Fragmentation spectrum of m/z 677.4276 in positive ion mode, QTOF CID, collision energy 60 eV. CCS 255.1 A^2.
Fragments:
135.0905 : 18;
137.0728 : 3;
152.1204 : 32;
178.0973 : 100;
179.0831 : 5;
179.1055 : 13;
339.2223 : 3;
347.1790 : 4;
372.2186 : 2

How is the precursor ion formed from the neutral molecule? [2M+H]+. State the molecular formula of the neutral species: C20H26N4O. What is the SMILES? CC1(CNC(=O)N2CCC(c3ccn[nH]3)CC2)Cc2ccccc2C1. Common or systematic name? N-[(2-methyl-2,3-dihydro-1H-inden-2-yl)methyl]-4-(1H-pyrazol-5-yl)piperidine-1-carboxamide.
